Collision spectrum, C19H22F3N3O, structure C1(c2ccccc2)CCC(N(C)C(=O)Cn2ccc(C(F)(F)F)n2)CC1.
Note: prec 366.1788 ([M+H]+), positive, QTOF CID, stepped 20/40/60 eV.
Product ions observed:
dominant: [91.0547	149.0328	208.0701]
intermediate: [81.0703	117.0705	159.1174	190.0594	366.1795]
minor: [79.0545	101.0198	105.0705	115.0546]
Ion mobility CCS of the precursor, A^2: 193.3
